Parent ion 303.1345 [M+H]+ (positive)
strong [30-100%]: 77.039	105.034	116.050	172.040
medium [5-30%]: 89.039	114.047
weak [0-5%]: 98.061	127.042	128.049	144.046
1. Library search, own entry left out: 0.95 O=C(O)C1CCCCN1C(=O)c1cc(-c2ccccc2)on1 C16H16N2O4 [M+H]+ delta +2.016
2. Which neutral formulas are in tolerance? C8H20ClFN6O3 (+0.9 ppm), C16H18N2O4 (+1.9 ppm), C14H23FN2S2 (-4.8 ppm), C9H15FN8O3 (+7.0 ppm); 41 CHNOPSFCl formulas within 10 ppm
3. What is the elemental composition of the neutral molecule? C16H18N2O4
4. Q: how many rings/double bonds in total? 9
5. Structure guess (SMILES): CCC(C)(NC(=O)c1cc(-c2ccccc2)on1)C(=O)OC
6. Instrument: Bruker timsTOF Pro 2
7. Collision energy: 60 eV
8. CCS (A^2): 171.4
